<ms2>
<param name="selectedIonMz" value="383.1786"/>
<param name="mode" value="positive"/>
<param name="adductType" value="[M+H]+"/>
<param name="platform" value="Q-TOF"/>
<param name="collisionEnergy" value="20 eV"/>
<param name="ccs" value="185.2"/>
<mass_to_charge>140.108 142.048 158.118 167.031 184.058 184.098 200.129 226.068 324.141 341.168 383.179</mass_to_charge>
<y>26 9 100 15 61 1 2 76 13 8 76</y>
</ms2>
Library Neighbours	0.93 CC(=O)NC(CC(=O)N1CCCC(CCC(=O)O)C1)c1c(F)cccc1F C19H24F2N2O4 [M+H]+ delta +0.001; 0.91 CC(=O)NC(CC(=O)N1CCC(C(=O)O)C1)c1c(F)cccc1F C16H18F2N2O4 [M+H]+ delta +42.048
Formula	C19H24F2N2O4
Fragments	341.168 C17H23F2N2O3+; 324.141 C17H20F2NO3+; 226.068 C11H10F2NO2+; 184.058 C9H8F2NO+; 167.031 C9H5F2O+; 158.118 C8H16NO2+; 142.048 C7H6F2N+; 140.108 C8H14NO+
Groups	carboxylic acid, amide, benzene ring, piperidine, aryl fluoride
Smiles	C(C(=O)N1CCCCC1CCC(=O)O)C(NC(C)=O)c1c(F)cccc1F
